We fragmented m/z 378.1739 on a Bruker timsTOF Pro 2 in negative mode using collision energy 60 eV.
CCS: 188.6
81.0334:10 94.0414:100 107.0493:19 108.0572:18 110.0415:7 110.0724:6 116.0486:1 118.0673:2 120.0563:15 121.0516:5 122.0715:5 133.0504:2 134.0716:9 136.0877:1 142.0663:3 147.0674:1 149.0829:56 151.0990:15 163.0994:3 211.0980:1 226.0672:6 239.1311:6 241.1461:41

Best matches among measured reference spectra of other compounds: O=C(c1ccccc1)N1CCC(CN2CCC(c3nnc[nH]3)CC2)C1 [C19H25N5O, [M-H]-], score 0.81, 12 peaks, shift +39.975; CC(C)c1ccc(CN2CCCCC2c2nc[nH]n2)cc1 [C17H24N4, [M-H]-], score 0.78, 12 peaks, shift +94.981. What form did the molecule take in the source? [M-H]-. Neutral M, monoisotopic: 379.1808. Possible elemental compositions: C21H22FN5O (+0.9 ppm), C15H29F4NO3S (+2.0 ppm), C18H23F2N5O2 (-2.1 ppm), C12H25F4N5O4 (-8.2 ppm), C9H28ClFN9O2P (+9.4 ppm); 64 CHNOPSFCl formulas within 10 ppm. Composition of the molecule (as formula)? C21H22FN5O. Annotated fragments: 241.1461 C14H17N4-, 149.0829 C7H9N4-, 94.0414 C4H4N3-. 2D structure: O=C(Nc1ccc(F)cc1)C(c1ccccc1)N1CCC(c2nnc[nH]2)CC1. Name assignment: N-(4-fluorophenyl)-2-phenyl-2-[4-(4H-1,2,4-triazol-3-yl)piperidin-1-yl]acetamide.
